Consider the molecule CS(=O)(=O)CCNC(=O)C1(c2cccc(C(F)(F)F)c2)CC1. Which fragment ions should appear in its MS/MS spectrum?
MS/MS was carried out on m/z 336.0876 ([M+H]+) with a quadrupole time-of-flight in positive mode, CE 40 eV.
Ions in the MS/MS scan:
**dominant (above 30% of base peak)** 185.0582 [C10H8F3+] / 165.0518
**intermediate (5-30%)** 116.0626 / 145.0452 [C10H6F+]
**minor (below 5%)** 183.0420 [C10H6F3+] / 164.0440
CCS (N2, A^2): 170.6
